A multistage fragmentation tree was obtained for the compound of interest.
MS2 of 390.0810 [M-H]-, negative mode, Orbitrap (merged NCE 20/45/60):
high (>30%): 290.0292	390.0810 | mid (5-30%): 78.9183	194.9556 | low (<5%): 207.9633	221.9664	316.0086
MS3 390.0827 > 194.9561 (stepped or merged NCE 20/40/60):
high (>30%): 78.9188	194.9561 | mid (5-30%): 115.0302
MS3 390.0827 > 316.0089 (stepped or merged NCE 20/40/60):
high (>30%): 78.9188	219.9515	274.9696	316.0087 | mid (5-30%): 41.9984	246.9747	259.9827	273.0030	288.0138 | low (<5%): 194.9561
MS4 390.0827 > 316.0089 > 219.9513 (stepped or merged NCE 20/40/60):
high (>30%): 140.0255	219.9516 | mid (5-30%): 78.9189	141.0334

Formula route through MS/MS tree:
C18H21BrN3O2- -(C11H17NO2)-> C7H4BrN2-
C18H21BrN3O2- -(C4H10O)-> C14H11BrN3O- -(C6H8O)-> C8H3BrN3-
Which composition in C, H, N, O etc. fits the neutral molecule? C18H22BrN3O2. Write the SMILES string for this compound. CC(C)(C)OC(=O)N1C2CCC(C2)C1c1nc2ccc(Br)cc2[nH]1.
